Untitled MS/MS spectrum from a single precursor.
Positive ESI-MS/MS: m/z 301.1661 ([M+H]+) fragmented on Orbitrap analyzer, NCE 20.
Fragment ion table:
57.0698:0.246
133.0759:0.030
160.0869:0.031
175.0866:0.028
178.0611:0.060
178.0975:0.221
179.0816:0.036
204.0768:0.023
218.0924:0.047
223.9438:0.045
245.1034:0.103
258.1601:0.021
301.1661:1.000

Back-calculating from [M+H]+, 301.1661 - 1.0073 yields a neutral mass of 300.1588 Da.
Mass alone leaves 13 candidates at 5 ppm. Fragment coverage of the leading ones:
C8H22ClFN8O -0.3 ppm, 78%
C16H20N4O2 +0.7 ppm, 95%
C13H21FN4O3 -3.1 ppm, 60%
C11H21ClN8 +3.5 ppm, 56%
Formula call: C16H20N4O2 | +0.7 ppm | RDBE 9
How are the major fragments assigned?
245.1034 C12H13N4O2+, loss of butene (C4H8)
178.0975 C9H12N3O+, loss of C7H9NO
160.0869 C9H10N3+, loss of C7H11NO2
133.0759 C8H9N2+, loss of C8H12N2O2
57.0698 C4H9+, loss of C12H12N4O2; butyl cation
Interpreted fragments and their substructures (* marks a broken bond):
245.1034 *c1cc(NC(=O)c2cc(C)nc(C3CC3)n2)on1
178.0975 *NC(=O)c1cc(C)nc(C2CC2)n1
133.0759 *c1cc(C)nc(C2CC2)n1
57.0698 *C(C)(C)C
Assigned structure c1(NC(=O)c2cc(C)nc(C3CC3)n2)cc(C(C)(C)C)no1; molecular formula C16H20N4O2.
Isomers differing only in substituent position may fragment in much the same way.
